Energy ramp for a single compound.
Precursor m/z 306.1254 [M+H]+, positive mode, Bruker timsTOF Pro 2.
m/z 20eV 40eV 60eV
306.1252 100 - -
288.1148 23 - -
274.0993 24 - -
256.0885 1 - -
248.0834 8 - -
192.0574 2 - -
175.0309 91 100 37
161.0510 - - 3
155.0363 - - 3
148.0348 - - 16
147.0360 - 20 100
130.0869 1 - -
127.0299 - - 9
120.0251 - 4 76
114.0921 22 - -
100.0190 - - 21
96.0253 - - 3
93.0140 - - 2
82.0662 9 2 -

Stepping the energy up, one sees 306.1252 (C15H17FN3O3+) lose its lead to 147.0360 (C8H4FN2+).
Question: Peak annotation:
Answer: 288.1148 C15H15FN3O2+; 274.0993 C14H13FN3O2+; 175.0309 C9H4FN2O+; 147.0360 C8H4FN2+; 114.0921 C6H12NO+
Question: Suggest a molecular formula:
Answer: C15H16FN3O3
Question: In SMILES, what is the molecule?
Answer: COC1CC(CO)N(C(=O)c2cc3nccnc3cc2F)C1
